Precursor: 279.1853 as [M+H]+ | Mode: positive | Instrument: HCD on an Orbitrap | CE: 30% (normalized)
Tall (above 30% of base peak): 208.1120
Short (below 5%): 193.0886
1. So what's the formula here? C19H22N2
